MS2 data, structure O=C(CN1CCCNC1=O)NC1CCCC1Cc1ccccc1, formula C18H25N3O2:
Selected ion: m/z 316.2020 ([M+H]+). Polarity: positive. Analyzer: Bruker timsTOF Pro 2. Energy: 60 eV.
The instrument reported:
70.0651, 52;
91.0542, 122;
113.0713, 999
